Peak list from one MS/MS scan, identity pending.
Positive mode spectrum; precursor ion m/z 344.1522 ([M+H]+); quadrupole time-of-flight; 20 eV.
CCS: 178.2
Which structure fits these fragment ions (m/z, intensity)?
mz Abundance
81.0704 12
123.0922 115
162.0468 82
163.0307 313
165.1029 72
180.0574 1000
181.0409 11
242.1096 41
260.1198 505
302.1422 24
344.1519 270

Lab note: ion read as [M+H]+, so M = 344.1522 - 1.0073 = 343.1449 Da.
50 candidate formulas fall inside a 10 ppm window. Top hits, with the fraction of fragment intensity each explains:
C18H22N3O2P -0.1 ppm, 100%
C19H22ClN3O -0.6 ppm, 98%
C17H18FN5O2 +1.4 ppm, 100%
C20H17N5O +4.7 ppm, 100%
Explained-intensity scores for C17H18FN5O2 and C20H17N5O are indistinguishable; the molecular formula is C17H18FN5O2 (+1.4 ppm, RDBE 11).
Explained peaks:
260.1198 C14H15FN3O+, loss of C3H4N2O
180.0574 C8H7FN3O+, loss of C9H12N2O
163.0307 C8H4FN2O+, loss of C9H15N3O
162.0468 C8H5FN3+, loss of C9H14N2O2
123.0922 C7H11N2+, loss of C10H8FN3O2
Verdict: Cc1nc(C2(NC(=O)c3cc(F)cc4[nH]cnc34)CCCCC2)no1 (formula C17H18FN5O2).
